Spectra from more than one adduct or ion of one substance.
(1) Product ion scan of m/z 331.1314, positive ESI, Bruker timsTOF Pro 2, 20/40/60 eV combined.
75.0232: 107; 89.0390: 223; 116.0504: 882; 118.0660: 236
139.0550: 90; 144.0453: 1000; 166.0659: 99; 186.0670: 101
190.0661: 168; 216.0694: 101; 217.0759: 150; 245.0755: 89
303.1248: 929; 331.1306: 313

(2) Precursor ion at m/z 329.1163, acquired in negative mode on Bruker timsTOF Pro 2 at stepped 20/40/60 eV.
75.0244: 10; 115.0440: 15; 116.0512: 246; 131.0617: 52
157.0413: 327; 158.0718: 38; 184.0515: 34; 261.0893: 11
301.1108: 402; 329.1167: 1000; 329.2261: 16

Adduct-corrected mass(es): 330.1241 from 331.1314 as [M+H]+, 330.1236 from 329.1163 as [M-H]-.
FORMULA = C18H14N6O
FRAGMENTS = from the [M+H]+ precursor, 186.0670 C10H8N3O+, 166.0659 C12H8N+, 89.0390 C7H5+, 75.0232 C6H3+
SMILES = O=C(Nc1cccc(-n2cccn2)c1)c1cccc(-n2ccnn2)c1
